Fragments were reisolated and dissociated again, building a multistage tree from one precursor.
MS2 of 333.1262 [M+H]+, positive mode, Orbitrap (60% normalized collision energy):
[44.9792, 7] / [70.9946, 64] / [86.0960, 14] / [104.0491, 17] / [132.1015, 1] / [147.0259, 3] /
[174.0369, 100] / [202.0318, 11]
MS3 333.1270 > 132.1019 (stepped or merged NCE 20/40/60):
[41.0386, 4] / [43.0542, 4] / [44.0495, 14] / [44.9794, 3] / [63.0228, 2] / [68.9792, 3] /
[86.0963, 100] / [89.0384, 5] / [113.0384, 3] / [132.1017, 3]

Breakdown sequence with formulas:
C17H21N2O3S+ -(C11H7NOS)-> C6H14NO2+
Q: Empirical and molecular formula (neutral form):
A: C17H20N2O3S
Q: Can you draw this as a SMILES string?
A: CC(C)CC(NC(=O)Cc1csc(-c2ccccc2)n1)C(=O)O
